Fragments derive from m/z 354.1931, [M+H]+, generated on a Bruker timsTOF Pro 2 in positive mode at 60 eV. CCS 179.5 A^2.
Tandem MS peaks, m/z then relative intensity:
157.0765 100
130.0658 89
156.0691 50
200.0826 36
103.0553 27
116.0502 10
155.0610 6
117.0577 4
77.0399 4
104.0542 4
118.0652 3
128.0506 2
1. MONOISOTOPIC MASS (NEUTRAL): 353.1852
2. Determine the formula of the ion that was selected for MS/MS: C19H24N5O2+
3. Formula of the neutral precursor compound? C19H23N5O2
4. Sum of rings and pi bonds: 11
5. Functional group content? lactam; urea; benzene ring; imidazole
6. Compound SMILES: O=C(NCc1ccccc1-n1ccnc1)NCC1CC(=O)N(C2CC2)C1
